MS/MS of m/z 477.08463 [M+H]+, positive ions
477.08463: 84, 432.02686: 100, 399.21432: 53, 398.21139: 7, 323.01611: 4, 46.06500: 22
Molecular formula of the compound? C22H25BrN2O3S. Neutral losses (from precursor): C2H7N (dimethylamine or ethylamine) to 432.02686. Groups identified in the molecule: ester, phenol, tertiary amine, thioether, benzene ring, indole, aryl bromide. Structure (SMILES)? CCOC(=O)c1c(CSc2ccccc2)n(C)c2cc(Br)c(O)c(CN(C)C)c12. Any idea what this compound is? Arbidol. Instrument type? Orbitrap ID-X. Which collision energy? NCE 15.
